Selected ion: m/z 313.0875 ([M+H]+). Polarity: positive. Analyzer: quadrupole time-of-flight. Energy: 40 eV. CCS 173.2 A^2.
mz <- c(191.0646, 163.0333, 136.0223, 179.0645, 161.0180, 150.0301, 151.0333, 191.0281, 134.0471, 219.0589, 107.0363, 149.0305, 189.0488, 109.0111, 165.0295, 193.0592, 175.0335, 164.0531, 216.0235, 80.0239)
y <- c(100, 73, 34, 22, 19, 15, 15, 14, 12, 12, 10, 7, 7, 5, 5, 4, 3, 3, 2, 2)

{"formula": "C14H12N6OS", "groups": "amide, nitrile, benzene ring, thiazole", "smiles": "CCN(C(=O)Cn1cnc(C#N)n1)c1nc2ccccc2s1"}
